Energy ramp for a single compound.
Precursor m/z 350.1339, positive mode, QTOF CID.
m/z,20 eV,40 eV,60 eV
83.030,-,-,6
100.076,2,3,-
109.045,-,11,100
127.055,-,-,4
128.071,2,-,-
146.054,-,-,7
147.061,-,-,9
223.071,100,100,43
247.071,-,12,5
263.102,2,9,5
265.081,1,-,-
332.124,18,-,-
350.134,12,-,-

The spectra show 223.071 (C11H12FN2S+) as the strongest signal at low energy, with 109.045 (C7H6F+) taking its place at high energy.
{"adduct": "[M+H]+", "formula": "C17H20FN3O2S", "smiles": "CC(=O)NC(C)(C)C(=O)Nc1nc(C)c(Cc2ccccc2F)s1"}
